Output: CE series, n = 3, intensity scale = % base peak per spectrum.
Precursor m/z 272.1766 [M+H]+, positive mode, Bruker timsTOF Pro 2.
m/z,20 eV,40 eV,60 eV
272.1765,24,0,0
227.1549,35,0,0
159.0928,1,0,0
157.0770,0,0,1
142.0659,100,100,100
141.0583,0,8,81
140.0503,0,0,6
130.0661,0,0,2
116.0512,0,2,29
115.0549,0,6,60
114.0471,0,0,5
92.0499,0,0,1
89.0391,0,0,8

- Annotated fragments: 227.1549 C15H19N2+; 142.0659 C10H8N+; 141.0583 C10H7N+
- Suggest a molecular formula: C16H21N3O
- Common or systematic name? 2,3-dimethyl-2-{[(quinolin-6-yl)methyl]amino}butanamide
- Structure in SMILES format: CC(C)C(C)(NCc1ccc2ncccc2c1)C(N)=O
